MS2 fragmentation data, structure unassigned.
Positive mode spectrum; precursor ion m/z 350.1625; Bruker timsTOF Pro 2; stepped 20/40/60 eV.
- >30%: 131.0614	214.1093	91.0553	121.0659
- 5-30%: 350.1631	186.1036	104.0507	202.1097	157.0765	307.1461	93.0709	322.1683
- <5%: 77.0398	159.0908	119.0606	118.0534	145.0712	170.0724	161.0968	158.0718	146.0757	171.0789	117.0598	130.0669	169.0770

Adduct [M+H]+ -> M = 350.1625 - 1.0073 = 349.1552 Da
Formula: C19H19N5O2, +3.9 ppm, RDBE 13 (one of 51 candidates at 10 ppm).
The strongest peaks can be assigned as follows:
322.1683 C18H20N5O+, loss of carbon monoxide (CO)
214.1093 C11H12N5+, loss of C8H8O2
202.1097 C10H12N5+, loss of C9H8O2
170.0724 C10H8N3+, loss of C9H12N2O2
121.0659 C8H9O+, loss of C11H11N5O
104.0507 C7H6N+, loss of C12H14N4O2
93.0709 C7H9+, loss of C12H11N5O2
91.0553 C7H7+, loss of C12H13N5O2
77.0398 C6H5+, loss of C13H15N5O2; phenyl
Suggested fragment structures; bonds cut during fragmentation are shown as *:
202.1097 *Nc1ccccc1-c1nnnn1C1CC1
121.0659 *COc1ccccc1C
93.0709 *c1ccccc1C
91.0553 *c1ccccc1C
The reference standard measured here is N-[2-(1-cyclopropyl-1H-1,2,3,4-tetrazol-5-yl)phenyl]-2-(2-methylphenoxy)acetamide, C19H19N5O2, Cc1ccccc1OCC(=O)Nc1ccccc1-c1nnnn1C1CC1.
